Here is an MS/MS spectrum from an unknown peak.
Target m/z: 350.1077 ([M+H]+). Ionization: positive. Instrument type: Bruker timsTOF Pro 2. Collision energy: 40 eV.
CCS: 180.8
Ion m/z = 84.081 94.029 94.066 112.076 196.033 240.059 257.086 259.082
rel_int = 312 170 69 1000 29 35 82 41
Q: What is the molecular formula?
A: C17H17ClFN3O2
Q: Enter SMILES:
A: O=C(Nc1ccc(F)c(Cl)c1)C1CCN(C(=O)c2ccc[nH]2)CC1
